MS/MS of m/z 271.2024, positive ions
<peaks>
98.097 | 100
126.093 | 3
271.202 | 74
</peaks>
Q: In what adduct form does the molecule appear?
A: [M+H]+
Q: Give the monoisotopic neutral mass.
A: 270.1943
Q: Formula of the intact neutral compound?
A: C14H26N2O3
Q: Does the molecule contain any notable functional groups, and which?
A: amide, methoxy, tertiary amine, pyrrolidine
Q: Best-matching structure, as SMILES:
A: CCN(CC(=O)N1CC(OC)CC1COC)C1CC1
Q: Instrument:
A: Bruker timsTOF Pro 2
Q: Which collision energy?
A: 20 eV
Q: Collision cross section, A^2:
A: 162.7
